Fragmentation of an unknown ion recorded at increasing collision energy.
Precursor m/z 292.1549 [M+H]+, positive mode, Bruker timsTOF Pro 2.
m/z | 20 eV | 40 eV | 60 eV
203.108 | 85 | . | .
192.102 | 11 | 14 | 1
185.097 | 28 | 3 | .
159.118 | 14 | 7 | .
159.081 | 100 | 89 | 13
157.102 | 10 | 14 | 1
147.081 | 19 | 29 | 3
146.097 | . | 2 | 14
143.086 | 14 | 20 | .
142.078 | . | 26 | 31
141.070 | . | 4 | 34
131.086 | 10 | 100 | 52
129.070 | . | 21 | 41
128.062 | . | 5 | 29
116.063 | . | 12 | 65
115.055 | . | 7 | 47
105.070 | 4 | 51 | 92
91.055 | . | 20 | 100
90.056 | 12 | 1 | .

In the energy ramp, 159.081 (C11H11O+) starts as the base peak and 91.055 (C7H7+) ends as it.
{"formula": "C16H21NO4", "smiles": "Cc1ccc(C2OCCCC2C(=O)N(C)CC(=O)O)cc1", "name": "2-{N-methyl-1-[2-(4-methylphenyl)oxan-3-yl]formamido}acetic acid"}
